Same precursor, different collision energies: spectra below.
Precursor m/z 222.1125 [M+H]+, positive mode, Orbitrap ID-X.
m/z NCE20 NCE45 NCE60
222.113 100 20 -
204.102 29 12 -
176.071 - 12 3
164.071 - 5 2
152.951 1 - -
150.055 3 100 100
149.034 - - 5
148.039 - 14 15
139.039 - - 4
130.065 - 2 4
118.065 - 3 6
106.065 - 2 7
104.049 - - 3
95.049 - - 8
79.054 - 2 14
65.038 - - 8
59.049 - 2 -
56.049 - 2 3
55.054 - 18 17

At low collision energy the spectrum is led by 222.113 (C12H16NO3+); at high energy, 150.055 (C8H8NO2+) takes over.
Formula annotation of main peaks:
204.102 C12H14NO2+, 176.071 C10H10NO2+, 150.055 C8H8NO2+, 148.039 C8H6NO2+, 79.054 C6H7+, 55.054 C4H7+
Molecular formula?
C12H15NO3
What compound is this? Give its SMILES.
O=C(O)c1ccc(N2CCC(O)CC2)cc1
